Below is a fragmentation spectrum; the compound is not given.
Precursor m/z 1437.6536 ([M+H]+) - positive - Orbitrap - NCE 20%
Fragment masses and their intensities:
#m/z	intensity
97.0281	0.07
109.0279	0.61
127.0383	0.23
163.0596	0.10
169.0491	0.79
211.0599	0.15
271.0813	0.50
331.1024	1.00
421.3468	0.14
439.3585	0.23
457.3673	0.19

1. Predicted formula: C67H104O33
2. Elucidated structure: CC(=O)OCC1OC(OC2C(O)COC(OC3C(O)C(C)(C)CC4C5=CCC6C7(C)CCC(OC8OC(C(=O)O)C(O)C(O)C8OC8OC(CO)C(O)C(O)C8OC8OC(CO)C(O)C(O)C8O)C(C)(CO)C7CCC6(C)C5(C)CCC43C)C2O)C(OC(C)=O)C(OC(C)=O)C1OC(C)=O
3. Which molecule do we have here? soyasaponin Ab
